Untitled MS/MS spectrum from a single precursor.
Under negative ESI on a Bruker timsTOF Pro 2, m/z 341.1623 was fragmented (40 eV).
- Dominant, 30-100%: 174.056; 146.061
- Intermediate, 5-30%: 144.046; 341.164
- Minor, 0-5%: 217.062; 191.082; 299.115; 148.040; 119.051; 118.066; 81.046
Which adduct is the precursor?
[M-H]-
MolecularFormula:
C18H22N4O3
Top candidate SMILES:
c1(CC(=O)NC(C)c2ccc3c(c2)NC(=O)CO3)ccn(C(C)C)n1
